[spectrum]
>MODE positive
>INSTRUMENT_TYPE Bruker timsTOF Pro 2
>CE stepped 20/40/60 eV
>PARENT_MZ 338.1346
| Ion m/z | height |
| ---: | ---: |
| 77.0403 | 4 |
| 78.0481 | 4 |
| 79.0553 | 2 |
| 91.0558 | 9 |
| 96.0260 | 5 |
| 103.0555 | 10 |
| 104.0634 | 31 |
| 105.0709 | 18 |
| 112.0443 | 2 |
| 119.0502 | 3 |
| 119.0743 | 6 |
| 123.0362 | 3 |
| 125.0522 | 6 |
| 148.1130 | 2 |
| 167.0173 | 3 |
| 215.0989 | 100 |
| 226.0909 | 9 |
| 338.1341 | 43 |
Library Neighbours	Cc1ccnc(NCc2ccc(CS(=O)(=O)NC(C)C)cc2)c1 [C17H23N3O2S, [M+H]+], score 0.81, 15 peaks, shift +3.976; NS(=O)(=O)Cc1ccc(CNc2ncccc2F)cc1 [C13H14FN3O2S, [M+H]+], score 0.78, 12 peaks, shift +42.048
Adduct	[M+H]+
Formula	C16H20FN3O2S
Fragments	226.0909 C11H16NO2S+; 215.0989 C13H12FN2+; 125.0522 C6H6FN2+; 96.0260 C5H3FN+
Smiles	c1ccc(F)c(NCc2ccc(CS(=O)(=O)NC(C)C)cc2)n1
